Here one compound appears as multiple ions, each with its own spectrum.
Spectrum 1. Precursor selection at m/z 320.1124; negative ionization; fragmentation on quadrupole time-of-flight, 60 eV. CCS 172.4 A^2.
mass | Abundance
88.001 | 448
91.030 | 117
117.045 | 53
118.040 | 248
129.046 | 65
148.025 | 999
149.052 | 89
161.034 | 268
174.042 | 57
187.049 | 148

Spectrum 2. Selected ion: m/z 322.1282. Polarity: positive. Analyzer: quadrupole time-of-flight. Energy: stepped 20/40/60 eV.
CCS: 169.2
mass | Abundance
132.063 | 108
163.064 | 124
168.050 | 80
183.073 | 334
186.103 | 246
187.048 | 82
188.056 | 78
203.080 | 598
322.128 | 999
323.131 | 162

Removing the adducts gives 321.1197 from 320.1124 as [M-H]-, 321.1209 from 322.1282 as [M+H]+.
Based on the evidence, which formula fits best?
C15H14F3N5
Peak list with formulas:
from the [M+H]+ precursor, 203.080 C9H10F3N2+, 188.056 C8H7F3N2+, 187.048 C8H6F3N2+, 186.103 C11H12N3+, 183.073 C9H9F2N2+
Proposed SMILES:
c1c(C#N)ccnc1N1CCCC(c2ncc(C(F)(F)F)[nH]2)C1
